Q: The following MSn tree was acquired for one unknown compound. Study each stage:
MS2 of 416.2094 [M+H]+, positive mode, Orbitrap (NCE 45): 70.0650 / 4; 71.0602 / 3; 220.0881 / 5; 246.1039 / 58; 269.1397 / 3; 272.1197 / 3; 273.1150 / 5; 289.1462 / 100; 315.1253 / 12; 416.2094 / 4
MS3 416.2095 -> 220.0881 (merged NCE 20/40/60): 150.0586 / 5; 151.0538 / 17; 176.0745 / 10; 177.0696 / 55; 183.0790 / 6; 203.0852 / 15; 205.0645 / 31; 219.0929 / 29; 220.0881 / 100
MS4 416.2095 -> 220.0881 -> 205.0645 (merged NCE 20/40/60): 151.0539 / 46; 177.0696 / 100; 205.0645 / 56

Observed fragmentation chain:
C21H27FN5O3+ -(C10H16N2O2)-> C11H11FN3O+ -(CH3)-> C10H8FN3O+
{"formula": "C21H26FN5O3", "smiles": "COc1ccc(-c2ncnc(N3CCN(C(=O)NC4CCOCC4)CC3)c2F)cc1"}
